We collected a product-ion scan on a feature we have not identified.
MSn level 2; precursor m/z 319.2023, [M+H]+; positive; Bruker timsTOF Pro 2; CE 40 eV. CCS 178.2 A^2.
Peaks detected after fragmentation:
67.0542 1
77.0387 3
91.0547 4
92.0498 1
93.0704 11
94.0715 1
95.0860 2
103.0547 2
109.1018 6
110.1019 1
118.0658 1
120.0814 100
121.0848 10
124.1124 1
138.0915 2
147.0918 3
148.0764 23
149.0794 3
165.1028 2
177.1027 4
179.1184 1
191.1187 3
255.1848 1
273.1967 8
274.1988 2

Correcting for [M+H]+, the parent compound comes out at 319.2023 - 1.0073 = 318.1950 Da.
With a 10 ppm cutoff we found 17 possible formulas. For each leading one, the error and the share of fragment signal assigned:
C18H26N2O3 +2.1 ppm, 91%
C12H27N6O2P +5.4 ppm, 79%
C11H23FN8O2 +7.0 ppm, 80%
The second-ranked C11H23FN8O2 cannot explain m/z 255.1848, whereas C18H26N2O3 assigns it as C17H23N2+.
Taking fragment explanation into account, C18H26N2O3 ranks highest (+2.1 ppm; RDBE 7).
Fragment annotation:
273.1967 C17H25N2O+, loss of formic acid (or H2O + CO) (CH2O2)
191.1187 C11H15N2O+, loss of C7H12O2
177.1027 C10H13N2O+, loss of C8H14O2
148.0764 C9H10NO+, loss of C9H17NO2
120.0814 C8H10N+, loss of C10H17NO3
109.1018 C8H13+, loss of C10H14N2O3
93.0704 C7H9+, loss of C11H18N2O3
91.0547 C7H7+, loss of C11H20N2O3
77.0387 C6H5+, loss of C12H22N2O3
Our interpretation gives 2-methyl-2-{1-[5-(propan-2-yl)pyridine-2-carbonyl]piperidin-3-yl}propanoic acid (C18H26N2O3): CC(C)c1ccc(C(=O)N2CCCC(C(C)(C)C(=O)O)C2)nc1
